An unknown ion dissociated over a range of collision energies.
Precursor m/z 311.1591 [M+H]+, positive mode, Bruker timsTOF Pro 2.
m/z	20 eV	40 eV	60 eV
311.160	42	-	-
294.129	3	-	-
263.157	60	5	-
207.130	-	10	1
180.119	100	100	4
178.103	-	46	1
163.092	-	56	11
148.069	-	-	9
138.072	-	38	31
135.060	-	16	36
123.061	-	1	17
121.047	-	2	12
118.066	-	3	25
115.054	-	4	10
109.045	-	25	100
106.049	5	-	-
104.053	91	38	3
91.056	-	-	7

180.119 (C11H15FN+) rules the low-energy spectrum, and 109.045 (C7H6F+) rules the high-energy one.
Fragments: 263.157 C15H23N2S+; 180.119 C11H15FN+; 178.103 C11H13FN+; 163.092 C11H12F+; 138.072 C8H9FN+; 135.060 C9H8F+; 123.061 C8H8F+; 118.066 C8H8N+
Formula: C16H23FN2OS
Smiles: N1(C(=O)C(N)CCSC)CC(c2ccc(F)cc2)CC1C
